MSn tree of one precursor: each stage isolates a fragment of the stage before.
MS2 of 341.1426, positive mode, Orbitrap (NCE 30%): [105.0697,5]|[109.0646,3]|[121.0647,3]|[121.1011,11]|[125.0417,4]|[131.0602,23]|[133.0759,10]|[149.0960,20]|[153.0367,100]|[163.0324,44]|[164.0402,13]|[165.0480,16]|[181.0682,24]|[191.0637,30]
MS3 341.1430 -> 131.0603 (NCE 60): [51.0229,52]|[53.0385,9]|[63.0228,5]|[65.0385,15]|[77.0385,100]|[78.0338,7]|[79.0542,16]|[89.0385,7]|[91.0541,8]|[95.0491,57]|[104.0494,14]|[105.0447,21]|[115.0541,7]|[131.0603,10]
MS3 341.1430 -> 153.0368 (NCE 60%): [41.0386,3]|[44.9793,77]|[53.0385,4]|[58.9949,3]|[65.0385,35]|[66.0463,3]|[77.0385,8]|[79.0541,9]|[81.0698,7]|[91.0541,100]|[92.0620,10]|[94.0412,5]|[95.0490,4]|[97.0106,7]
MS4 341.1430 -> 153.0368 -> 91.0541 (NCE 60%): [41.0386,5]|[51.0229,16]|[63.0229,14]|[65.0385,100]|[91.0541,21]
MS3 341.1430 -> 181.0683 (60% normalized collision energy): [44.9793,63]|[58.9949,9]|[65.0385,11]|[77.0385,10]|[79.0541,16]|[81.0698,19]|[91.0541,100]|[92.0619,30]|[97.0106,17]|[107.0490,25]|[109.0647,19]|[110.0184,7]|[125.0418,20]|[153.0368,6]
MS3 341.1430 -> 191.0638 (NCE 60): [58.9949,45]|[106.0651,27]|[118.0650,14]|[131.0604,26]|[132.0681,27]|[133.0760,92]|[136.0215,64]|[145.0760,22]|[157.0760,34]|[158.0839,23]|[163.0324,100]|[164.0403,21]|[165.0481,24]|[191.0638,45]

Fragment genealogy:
C18H21N4OS+ -(C8H8N4)-> C10H13OS+
How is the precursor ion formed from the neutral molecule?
[M+H]+
Molecular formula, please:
C18H20N4OS
In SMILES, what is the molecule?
n1nnn(-c2ccc(C)cc2)c1SCCOc1ccc(C)c(C)c1
